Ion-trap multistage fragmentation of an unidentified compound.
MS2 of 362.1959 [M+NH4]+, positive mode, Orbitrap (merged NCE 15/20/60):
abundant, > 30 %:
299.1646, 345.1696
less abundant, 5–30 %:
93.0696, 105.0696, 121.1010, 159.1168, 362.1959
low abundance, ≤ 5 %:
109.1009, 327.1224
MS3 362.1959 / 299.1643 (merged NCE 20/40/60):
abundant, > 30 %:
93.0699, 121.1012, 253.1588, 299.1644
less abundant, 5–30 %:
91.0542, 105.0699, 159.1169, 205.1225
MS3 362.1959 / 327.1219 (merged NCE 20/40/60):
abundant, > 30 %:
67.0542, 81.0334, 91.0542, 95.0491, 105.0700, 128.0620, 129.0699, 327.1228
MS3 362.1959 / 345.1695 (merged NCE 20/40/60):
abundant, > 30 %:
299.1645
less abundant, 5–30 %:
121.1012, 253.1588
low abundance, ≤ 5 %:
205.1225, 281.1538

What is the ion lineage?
C20H28NO5+, minus CH5NO2 gives C19H23O3+
C20H28NO5+, minus CH9N gives C19H19O5+
C20H28NO5+, minus H3N gives C20H25O5+
State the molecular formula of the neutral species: C20H24O5. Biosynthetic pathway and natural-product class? Terpenoids; Diterpenoids. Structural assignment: CC1CCC2(C)C3(C)CCC2(OC3=O)C12CC(c1ccoc1)OC2=O. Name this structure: Isochiliolide lactone. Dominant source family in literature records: Asteraceae.
